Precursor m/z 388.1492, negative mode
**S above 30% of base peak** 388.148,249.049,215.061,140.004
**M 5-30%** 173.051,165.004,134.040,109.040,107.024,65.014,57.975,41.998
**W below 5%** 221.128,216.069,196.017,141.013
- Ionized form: [M-H]-
- Possible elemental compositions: C20H24FN3O2S (-2.2 ppm), C11H23F3N7O3P (+3.3 ppm), C28H20FN (-3.9 ppm), C13H29FN3O5PS (+3.9 ppm), C22H28ClNOS (-3.9 ppm); 53 CHNOPSFCl formulas within 5 ppm
- Which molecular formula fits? C20H24FN3O2S
- Top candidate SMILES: c1(CC(=O)NCC2CCCCC2)cc(=O)nc(SCc2ccc(F)cc2)[nH]1
- Instrument: Orbitrap ID-X
- Collision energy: stepped or merged NCE 20/45/60
